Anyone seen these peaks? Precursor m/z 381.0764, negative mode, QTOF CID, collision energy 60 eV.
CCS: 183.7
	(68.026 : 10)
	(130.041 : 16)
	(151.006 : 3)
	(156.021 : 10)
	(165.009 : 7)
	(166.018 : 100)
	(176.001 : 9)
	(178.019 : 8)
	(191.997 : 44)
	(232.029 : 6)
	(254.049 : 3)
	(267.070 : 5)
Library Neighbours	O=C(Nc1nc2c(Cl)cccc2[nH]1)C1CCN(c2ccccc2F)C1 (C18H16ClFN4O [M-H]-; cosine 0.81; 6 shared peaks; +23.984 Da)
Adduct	[M-H]-
Candidate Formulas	C19H15ClN4O3 (+1.1 ppm), C13H25ClF2O4S2 (-3.7 ppm), C8H21Cl2FN8O2S (-8.5 ppm); 186 CHNOPSFCl formulas within 10 ppm
Formula	C19H15ClN4O3
Fragments	232.029 C11H7ClN3O-; 178.019 C8H5ClN3-; 176.001 C8H3ClN3-; 68.026 C2H2N3-
Smiles	CC1(C(=O)Nc2cc(Cl)ccc2-n2cncn2)Cc2ccccc2C(=O)O1
